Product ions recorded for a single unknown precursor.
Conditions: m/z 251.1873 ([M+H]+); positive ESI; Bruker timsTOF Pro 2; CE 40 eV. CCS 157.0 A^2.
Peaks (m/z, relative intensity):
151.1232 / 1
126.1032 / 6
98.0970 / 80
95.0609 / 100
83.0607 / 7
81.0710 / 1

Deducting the [M+H]+ adduct from the precursor gives 251.1873 - 1.0073 = 250.1800 Da.
Of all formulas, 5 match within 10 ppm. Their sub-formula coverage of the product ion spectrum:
C10H23FN4O2 -1.9 ppm, 41%
C13H22N4O +2.6 ppm, 100%
C11H27N2O2P -4.0 ppm, 44%
C12H27ClN2O -4.7 ppm, 0%
C12H26O5 +8.0 ppm, 0%
C13H22N4O (+2.6 ppm, RDBE 5) gives the best fit to the product ions.
So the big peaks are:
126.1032 C6H12N3+, loss of C7H11NO
98.0970 C6H12N+, loss of C7H11N3O
95.0609 C5H7N2+, loss of C8H16N2O
83.0607 C4H7N2+, loss of C9H16N2O
Fragments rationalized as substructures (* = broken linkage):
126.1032 *N(C)Cc1nccn1C
98.0970 *C1CCCCCN1
95.0609 *Cc1nccn1C
83.0607 *c1nccn1C
Output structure CN(Cc1nccn1C)C(=O)C1CCCCCN1, formula C13H22N4O.
